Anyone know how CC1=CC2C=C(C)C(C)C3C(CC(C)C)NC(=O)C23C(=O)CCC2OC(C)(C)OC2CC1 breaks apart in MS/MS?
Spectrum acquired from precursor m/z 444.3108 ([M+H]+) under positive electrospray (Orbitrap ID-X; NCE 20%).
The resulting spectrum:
intermediate [5-30%] at m/z 177.0914 177.1641 444.3123 [C27H42NO4+].
dominant [>30%] at m/z 138.0912 140.1069 166.0863 182.1178 187.1483 205.1590 [C14H21O+] 210.1129 247.1695 [C16H23O2+] 304.1913 [C18H26NO3+] 316.1914 [C19H26NO3+] 350.2488 [C24H32NO+] 368.2593 [C24H34NO2+] 386.2698 [C24H36NO3+].
